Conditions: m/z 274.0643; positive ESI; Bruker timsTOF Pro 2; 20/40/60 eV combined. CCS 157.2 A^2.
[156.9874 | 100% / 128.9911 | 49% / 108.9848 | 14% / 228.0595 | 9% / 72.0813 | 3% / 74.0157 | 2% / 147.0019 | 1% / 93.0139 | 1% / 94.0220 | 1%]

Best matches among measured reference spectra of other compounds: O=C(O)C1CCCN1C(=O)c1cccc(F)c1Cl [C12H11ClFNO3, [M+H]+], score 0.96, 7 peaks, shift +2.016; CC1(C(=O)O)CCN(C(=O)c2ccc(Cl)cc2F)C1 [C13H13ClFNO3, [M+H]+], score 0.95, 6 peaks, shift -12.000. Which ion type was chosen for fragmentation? [M+H]+. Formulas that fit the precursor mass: C12H13ClFNO3 (+0.8 ppm), C13H8FN3O3 (+7.5 ppm), C11H10F3N3S (+8.3 ppm); 34 CHNOPSFCl formulas within 10 ppm. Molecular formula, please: C12H13ClFNO3. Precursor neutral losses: CH2O2 (formic acid (or H2O + CO)) to 228.0595. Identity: 2-[1-(4-chloro-3-fluorophenyl)-N-methylformamido]butanoic acid. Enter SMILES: CCC(C(=O)O)N(C)C(=O)c1ccc(Cl)c(F)c1.
